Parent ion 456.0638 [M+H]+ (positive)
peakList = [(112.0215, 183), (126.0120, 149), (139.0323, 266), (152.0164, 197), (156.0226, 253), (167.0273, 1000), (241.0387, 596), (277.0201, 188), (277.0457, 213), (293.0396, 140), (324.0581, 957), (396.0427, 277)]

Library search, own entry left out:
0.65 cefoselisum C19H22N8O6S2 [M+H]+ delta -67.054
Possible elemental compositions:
C16H17N5O7S2 (-0.9 ppm), C15H25Cl2F2NO4S2 (-1.1 ppm), C19H16F3N3O3S2 (-4.4 ppm); 178 CHNOPSFCl formulas within 5 ppm
Chemical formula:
C16H17N5O7S2
Neutral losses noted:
C2H4O2 (acetic acid) to 396.0427
Anyone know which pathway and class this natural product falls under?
Amino acids and Peptides > β-lactams
Output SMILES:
CON=C(C(=O)NC1C(=O)N2C(C(=O)O)=C(COC(C)=O)CSC12)c1csc(N)n1
Identity:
cefotaxime
MS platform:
Orbitrap ID-X
Collision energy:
NCE 15%
